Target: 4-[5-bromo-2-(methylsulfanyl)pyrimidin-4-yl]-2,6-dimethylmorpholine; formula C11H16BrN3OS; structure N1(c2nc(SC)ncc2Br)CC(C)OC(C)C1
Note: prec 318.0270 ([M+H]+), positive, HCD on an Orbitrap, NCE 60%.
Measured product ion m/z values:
Product m/z:
74.0056 79.0540 80.0492 81.0570 81.0696 108.0679 146.9549 158.9549 171.9503 180.0588 202.9271 211.9816 219.9537 232.9740 243.9537 259.9849
Height:
22 23 19 22 17 16 72 19 19 19 35 21 24 100 17 67
assignment:
- [C6H7+] [C5H6N+] [C5H7N+] [C6H9+] - - [C4H4BrN2+] [C4H3BrN3+] [C8H10N3S+] [C5H4BrN2S+] [C7H7BrN3+] [C5H7BrN3S+] - [C7H7BrN3S+] [C8H11BrN3S+]
